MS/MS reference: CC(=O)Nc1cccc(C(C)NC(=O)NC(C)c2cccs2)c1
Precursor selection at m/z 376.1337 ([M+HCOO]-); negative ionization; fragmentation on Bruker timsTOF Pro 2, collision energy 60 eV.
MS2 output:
large, above 30% of base peak: [135.093 [C8H11N2-] / 160.077 [C10H10NO-] / 118.066 [C8H8N-] / 177.103 [C10H13N2O-]]
medium, 5-30%: [82.996 [C4H3S-] / 92.052 [C6H6N-] / 118.029 [C7H4NO-] / 161.072 [C9H9N2O-] / 126.038 [C6H8NS-] / 134.062 [C8H8NO-] / 119.065]
small, below 5%: [161.087 / 134.065 / 133.078 [C8H9N2-]]
